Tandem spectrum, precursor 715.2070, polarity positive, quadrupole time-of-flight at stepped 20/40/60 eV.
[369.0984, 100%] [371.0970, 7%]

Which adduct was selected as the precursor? [2M+Na]+
Give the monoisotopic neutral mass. 346.1084
MolecularFormula: C18H19ClN2O3
